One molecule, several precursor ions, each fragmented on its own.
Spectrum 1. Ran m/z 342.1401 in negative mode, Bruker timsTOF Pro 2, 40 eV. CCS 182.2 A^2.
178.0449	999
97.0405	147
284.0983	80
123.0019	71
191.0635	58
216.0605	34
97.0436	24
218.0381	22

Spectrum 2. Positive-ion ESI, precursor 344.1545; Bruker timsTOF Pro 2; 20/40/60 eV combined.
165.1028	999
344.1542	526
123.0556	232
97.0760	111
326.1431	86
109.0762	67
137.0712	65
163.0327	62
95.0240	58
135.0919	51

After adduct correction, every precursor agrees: 343.1474 from 342.1401 as [M-H]-; 343.1472 from 344.1545 as [M+H]+.
Q: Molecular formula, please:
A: C17H21N5OS
Q: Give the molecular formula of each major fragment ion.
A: from the [M+H]+ precursor, 326.1431 C17H20N5S+; 165.1028 C9H13N2O+; 123.0556 C6H7N2O+; 109.0762 C6H9N2+; 97.0760 C5H9N2+
Q: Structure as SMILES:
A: CCc1nc(NC2CCOC2c2nccn2CC)c2ccsc2n1
